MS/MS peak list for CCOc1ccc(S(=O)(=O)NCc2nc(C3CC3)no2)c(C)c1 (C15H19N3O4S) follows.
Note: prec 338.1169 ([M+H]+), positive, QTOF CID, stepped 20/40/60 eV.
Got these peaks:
m/z (Th)	Abund	assignment
77.039	35	C6H5+
79.055	16	C6H7+
91.054	5	C7H7+
107.049	98	C7H7O+
123.045	12
135.081	36	C9H11O+
151.076	14
199.043	100	C9H11O3S+
201.040	7
